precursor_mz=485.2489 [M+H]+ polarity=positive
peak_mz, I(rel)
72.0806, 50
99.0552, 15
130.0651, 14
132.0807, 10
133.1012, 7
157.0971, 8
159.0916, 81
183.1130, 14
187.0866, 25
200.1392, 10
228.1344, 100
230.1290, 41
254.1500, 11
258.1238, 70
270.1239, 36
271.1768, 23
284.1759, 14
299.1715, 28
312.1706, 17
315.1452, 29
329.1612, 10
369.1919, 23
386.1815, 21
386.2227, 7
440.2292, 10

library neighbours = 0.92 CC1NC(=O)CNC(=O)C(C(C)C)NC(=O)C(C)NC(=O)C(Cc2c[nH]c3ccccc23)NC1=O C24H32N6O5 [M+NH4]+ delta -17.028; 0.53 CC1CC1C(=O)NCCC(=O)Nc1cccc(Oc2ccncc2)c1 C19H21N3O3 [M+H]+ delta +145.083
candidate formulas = C22H31F3N6O3 (+1.3 ppm), C27H36F4OS (-1.4 ppm), C17H32ClF3N10O (+3.1 ppm), C24H32N6O5 (-3.7 ppm); 96 CHNOPSFCl formulas within 5 ppm
formula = C24H32N6O5
diagnostic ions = 159.0916 = tryptophan immonium; 130.0651 = indolylmethyl (quinolinium); 72.0806 = valine immonium
np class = Amino acids and Peptides > Oligopeptides
name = Segetalin b
smiles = CC1NC(=O)C(Cc2c[nH]c3ccccc23)NC(=O)C(C)NC(=O)C(C(C)C)NC(=O)CNC1=O
main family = Caryophyllaceae
instrument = Orbitrap ID-X
collision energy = NCE 30
